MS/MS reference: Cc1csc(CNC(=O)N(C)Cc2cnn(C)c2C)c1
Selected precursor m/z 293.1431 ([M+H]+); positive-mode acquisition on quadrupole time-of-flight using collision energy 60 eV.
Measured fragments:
peaks = [
    (77.039, 5),
    (78.047, 4),
    (80.050, 9, "C5H6N+"),
    (82.065, 6),
    (97.076, 7, "C5H9N2+"),
    (99.027, 4, "C5H7S+"),
    (109.076, 100, "C6H9N2+"),
    (111.027, 31, "C6H7S+")
]
CCS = 172.9
